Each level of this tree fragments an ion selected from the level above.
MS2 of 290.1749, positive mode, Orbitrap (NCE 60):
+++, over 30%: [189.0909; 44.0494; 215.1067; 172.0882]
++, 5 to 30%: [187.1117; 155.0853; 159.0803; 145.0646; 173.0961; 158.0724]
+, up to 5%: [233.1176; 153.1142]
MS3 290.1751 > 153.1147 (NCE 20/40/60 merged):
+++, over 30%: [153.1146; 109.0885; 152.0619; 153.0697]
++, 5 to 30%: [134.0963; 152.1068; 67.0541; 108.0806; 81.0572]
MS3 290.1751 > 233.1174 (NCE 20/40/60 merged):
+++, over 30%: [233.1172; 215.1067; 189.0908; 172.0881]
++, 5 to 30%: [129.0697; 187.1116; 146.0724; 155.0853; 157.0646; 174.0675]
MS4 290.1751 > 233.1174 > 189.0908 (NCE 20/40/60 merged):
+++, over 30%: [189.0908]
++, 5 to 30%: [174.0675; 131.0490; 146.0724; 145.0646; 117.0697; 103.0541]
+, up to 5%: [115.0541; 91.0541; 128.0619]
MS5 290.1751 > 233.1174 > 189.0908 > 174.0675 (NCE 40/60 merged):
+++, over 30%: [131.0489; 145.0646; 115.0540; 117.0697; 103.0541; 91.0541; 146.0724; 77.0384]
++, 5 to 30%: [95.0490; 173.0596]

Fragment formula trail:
C17H24NO3+ -(C8H9O2)-> C9H15NO+
C17H24NO3+ -(C3H7N)-> C14H17O3+ -(C2H4O)-> C12H13O2+ -(CH3)-> C11H10O2+
Q: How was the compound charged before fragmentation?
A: [M+H]+
Q: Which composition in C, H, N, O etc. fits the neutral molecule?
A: C17H23NO3
Q: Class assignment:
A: Amaryllidaceae alkaloids
Q: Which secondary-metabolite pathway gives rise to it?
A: Alkaloids / Tyrosine alkaloids
Q: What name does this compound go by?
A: Lycoramine
Q: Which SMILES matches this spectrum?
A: COc1ccc2c3c1OC1CC(O)CCC31CCN(C)C2
